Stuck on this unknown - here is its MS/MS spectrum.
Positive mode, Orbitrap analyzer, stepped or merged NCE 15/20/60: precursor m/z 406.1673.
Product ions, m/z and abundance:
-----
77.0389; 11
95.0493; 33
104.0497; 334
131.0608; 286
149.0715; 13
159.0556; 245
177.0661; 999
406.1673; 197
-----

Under [M+H]+, neutral M equals 406.1673 - 1.0073 = 405.1600 Da.
At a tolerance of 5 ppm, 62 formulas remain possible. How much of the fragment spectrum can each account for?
C22H20FN5O2 -0.2 ppm, 100%
C23H24N3O2P -1.5 ppm, 100%
C24H24ClN3O -1.9 ppm, 100%
Candidates C22H20FN5O2 and C23H24N3O2P share identical fragment coverage; final call C22H20FN5O2 (-0.2 ppm, RDBE 15).
How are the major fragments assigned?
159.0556 C9H7N2O+, loss of C13H14FN3O
131.0608 C8H7N2+, loss of C14H14FN3O2
95.0493 C6H7O+, loss of C16H14FN5O
The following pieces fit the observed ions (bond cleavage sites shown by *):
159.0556 *C(=O)c1cc(C)cc2cn[nH]c12
131.0608 *c1cc(C)cc2cn[nH]c12
Structure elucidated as Cc1cc(C(=O)N2CCCC(c3nc(-c4cccc(F)c4)no3)C2)c2[nH]ncc2c1; its formula is C22H20FN5O2.
